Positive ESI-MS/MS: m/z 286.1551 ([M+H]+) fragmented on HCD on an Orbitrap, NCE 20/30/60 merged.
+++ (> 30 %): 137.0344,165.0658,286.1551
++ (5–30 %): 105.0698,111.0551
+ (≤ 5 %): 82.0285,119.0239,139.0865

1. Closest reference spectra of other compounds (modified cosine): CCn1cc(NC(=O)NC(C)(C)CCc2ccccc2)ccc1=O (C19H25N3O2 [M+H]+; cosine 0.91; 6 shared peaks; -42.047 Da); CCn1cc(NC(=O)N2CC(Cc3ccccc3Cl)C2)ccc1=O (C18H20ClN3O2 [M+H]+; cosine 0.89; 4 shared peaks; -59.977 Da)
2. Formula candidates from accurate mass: C7H21FN7O2P (0.0 ppm), C16H19N3O2 (+0.3 ppm), C8H21ClFN7O (-0.7 ppm), C8H23N5O4S (+2.6 ppm), C11H22F3N3S (-2.9 ppm); 11 CHNOPSFCl formulas within 5 ppm
3. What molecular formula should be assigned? C16H19N3O2
4. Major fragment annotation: 165.0658 C8H9N2O2+; 137.0344 C6H5N2O2+; 111.0551 C5H7N2O+
5. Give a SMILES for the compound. CCn1cc(NC(=O)NC(C)c2ccccc2)ccc1=O
